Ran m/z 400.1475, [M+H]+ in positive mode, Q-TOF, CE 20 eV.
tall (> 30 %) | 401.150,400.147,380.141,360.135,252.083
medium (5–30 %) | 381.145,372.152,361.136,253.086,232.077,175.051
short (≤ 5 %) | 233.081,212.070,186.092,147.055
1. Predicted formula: C21H19F2N3O3
2. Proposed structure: c12ccccc1N(C(=O)c1ccc(NC(=O)C3(C(C)(F)F)CC3)cc1)CC(=O)N2
